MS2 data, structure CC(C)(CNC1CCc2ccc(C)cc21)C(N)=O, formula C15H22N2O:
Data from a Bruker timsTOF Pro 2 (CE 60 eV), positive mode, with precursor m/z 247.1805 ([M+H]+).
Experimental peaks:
[91.055, 100 "C7H7+"; 116.064, 58 "C9H8+"; 115.056, 32 "C9H7+"; 131.086, 32 "C10H11+"; 127.056, 11 "C10H7+"; 105.070, 10 "C8H9+"; 129.072, 8 "C10H9+"; 72.081, 5 "C4H10N+"; 77.038, 5 "C6H5+"; 103.054, 2 "C8H7+"]
CCS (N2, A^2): 160.4
